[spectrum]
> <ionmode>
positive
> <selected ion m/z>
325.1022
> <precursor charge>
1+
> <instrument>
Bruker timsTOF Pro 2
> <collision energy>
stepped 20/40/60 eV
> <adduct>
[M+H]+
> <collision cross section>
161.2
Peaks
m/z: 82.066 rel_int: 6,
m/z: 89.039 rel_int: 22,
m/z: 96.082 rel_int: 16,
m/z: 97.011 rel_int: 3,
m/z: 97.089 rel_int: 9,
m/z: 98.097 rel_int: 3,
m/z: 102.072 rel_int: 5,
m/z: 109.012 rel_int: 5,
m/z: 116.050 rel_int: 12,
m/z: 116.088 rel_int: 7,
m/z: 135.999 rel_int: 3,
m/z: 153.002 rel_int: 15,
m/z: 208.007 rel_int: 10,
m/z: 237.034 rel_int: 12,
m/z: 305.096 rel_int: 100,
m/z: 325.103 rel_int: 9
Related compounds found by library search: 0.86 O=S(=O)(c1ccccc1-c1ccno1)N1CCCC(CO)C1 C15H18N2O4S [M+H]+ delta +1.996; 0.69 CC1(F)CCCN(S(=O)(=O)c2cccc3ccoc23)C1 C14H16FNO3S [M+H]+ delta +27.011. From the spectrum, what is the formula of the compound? C15H17FN2O3S. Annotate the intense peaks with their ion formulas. 305.096 C15H17N2O3S+, 208.007 C9H6NO3S+, 116.088 C6H11FN+, 97.089 C6H11N+, 96.082 C6H10N+. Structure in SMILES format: CC1(F)CCCN(S(=O)(=O)c2ccccc2-c2ccno2)C1.
